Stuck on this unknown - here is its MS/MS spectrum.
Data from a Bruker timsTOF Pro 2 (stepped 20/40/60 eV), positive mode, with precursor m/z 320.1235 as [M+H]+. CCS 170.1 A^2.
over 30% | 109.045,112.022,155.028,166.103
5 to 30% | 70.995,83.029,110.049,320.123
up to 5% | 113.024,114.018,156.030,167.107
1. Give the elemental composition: C16H18FN3OS
2. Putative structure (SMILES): Cc1nc(CNC(=O)N(Cc2ccccc2F)C2CC2)cs1
